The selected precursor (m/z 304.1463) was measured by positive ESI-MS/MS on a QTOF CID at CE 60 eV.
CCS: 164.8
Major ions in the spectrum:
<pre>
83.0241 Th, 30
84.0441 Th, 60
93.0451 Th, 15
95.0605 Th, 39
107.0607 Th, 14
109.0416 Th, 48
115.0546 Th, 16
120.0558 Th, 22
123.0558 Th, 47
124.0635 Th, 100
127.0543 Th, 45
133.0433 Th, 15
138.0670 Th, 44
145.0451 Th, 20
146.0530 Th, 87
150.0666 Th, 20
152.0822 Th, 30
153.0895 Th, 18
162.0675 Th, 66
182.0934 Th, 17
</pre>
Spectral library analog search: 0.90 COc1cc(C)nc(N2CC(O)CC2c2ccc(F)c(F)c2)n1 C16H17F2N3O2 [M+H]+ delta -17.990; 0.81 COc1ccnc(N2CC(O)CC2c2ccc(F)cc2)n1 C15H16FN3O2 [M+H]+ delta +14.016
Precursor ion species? [M+H]+
Monoisotopic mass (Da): 303.1383
What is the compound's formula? C16H18FN3O2
What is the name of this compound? 5-(4-fluorophenyl)-1-(4-methoxy-6-methylpyrimidin-2-yl)pyrrolidin-3-ol
Structural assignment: COc1cc(C)nc(N2CC(O)CC2c2ccc(F)cc2)n1
